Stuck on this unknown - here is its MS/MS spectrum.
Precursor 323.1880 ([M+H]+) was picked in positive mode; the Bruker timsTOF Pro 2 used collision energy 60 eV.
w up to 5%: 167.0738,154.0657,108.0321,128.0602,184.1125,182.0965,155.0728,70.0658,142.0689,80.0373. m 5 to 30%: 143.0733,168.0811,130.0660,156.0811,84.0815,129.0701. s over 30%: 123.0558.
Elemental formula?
C19H22N4O
What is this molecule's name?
2-[1-(3-ethyl-1H-pyrazole-5-carbonyl)piperidin-2-yl]-1H-indole
Which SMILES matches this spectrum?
CCc1cc(C(=O)N2CCCCC2c2cc3ccccc3[nH]2)[nH]n1
